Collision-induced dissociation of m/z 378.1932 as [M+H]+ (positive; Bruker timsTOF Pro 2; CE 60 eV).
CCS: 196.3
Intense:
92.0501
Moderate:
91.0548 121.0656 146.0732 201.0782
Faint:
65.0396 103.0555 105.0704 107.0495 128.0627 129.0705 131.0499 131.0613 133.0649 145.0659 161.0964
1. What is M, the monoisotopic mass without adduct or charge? 377.1852
2. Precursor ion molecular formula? C21H24N5O2+
3. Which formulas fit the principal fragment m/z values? 201.0782 C10H9N4O+; 161.0964 C11H13O+; 121.0656 C8H9O+; 92.0501 C6H6N+; 91.0548 C7H7+
4. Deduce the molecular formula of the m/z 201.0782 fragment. C10H9N4O+
5. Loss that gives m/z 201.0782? C11H15NO
6. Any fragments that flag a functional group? 91.0548 = benzyl/tropylium
7. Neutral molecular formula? C21H23N5O2
8. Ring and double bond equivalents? 13
9. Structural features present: methoxy, urea, benzene ring, pyridine, pyrrolidine, pyrazole
10. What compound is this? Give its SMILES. COc1ccc(C2CCN(C(=O)Nc3ccnn3Cc3ccccn3)C2)cc1
11. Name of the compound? 3-(4-methoxyphenyl)-N-{1-[(pyridin-2-yl)methyl]-1H-pyrazol-5-yl}pyrrolidine-1-carboxamide
